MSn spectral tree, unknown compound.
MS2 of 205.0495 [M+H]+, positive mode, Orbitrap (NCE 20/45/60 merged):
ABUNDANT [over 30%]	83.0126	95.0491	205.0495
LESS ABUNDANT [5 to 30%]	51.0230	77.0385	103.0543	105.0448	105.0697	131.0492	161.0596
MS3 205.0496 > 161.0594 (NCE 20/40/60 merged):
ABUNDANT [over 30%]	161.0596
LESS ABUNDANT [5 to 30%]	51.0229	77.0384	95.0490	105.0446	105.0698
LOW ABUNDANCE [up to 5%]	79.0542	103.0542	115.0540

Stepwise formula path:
C11H9O4+ -(CO2)-> C10H9O2+
1. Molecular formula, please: C11H8O4
2. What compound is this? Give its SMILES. OC(=O)c1oc2ccccc2c(=O)c1C
